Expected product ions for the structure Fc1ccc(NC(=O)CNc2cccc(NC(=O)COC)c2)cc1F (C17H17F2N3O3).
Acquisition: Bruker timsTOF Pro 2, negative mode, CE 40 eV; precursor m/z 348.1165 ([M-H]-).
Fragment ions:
mzs: [348.122, 219.078, 191.082, 147.056, 129.031, 128.033, 119.063]
intensities: [3, 2, 16, 12, 3, 100, 9]
ann: [null, "C11H11N2O3-", "C10H11N2O2-", "C8H7N2O-", null, "C6H4F2N-", null]
Collision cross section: 188.8
